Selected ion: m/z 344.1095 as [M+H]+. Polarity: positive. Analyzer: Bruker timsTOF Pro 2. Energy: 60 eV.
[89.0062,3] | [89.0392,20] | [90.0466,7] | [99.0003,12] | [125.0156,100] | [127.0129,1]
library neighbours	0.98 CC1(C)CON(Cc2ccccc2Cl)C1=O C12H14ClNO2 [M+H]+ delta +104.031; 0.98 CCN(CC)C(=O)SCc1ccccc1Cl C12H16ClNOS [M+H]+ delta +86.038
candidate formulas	C14H19ClFN5S (-3.3 ppm), C16H22ClNO3S (+3.9 ppm), C17H12F3N5 (-6.6 ppm); 73 CHNOPSFCl formulas within 10 ppm
formula	C16H22ClNO3S
precursor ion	C16H23ClNO3S+
smiles	CCN(Cc1cccc(Cl)c1)C(=O)C(C)(C)S(=O)(=O)C1CC1
name	N-[(3-chlorophenyl)methyl]-2-(cyclopropanesulfonyl)-N-ethyl-2-methylpropanamide
